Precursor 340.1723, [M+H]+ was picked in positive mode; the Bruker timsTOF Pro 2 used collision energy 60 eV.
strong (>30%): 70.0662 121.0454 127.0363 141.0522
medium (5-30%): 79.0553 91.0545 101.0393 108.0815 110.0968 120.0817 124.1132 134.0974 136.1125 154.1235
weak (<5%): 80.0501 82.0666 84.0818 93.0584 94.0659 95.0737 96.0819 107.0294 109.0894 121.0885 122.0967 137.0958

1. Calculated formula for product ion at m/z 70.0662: C4H8N+
2. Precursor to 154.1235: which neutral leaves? C9H8F2O2
3. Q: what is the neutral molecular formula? C18H23F2NO3
4. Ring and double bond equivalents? 7
5. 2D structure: O=C(CCc1ccc(F)cc1F)N1CCCC1C1COCCC1O
